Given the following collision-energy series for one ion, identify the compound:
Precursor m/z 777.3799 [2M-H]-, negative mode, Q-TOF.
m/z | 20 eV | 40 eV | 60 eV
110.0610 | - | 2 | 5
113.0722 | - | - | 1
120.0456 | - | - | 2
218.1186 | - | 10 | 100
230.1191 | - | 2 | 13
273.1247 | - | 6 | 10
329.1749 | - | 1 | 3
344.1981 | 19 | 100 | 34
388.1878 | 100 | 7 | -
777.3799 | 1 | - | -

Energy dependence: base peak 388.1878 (C20H26N3O5-) at low CE -> 218.1186 (C13H16NO2-) at high CE.
Question: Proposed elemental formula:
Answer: C20H27N3O5
Question: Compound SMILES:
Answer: COc1ccc(C(NC(=O)C2CCCN(C(=O)N3CCCC3)C2)C(=O)O)cc1
